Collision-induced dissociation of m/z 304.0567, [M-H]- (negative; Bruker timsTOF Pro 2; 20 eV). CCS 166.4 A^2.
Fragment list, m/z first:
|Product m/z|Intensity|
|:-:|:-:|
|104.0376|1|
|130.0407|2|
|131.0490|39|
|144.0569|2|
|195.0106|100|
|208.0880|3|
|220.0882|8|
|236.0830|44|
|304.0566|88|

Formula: C14H12FN3O2S
Precursor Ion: C14H11FN3O2S-
Groups: aniline nitrogen, sulfonamide, benzene ring, pyrazole, aryl fluoride
Smiles: O=S(=O)(Cc1ccccc1F)Nc1ccc2[nH]ncc2c1
